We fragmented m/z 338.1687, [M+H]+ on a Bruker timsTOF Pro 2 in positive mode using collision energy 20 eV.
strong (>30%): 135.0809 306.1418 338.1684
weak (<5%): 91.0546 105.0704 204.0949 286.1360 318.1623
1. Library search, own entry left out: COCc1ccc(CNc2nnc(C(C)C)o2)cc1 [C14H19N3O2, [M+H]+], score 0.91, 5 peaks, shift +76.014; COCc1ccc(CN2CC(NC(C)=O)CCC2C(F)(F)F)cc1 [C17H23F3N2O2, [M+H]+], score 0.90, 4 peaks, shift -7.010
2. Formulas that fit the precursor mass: C17H21F2N3O2 (+3.7 ppm), C14H28ClN3O2S (+7.0 ppm), C13H28N3O3PS (+7.5 ppm); 35 CHNOPSFCl formulas within 10 ppm
3. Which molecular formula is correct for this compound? C17H21F2N3O2
4. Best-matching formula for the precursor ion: C17H22F2N3O2+
5. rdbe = 8
6. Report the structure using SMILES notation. COCc1ccc(CNc2nnc(C3CCC(F)(F)CC3)o2)cc1
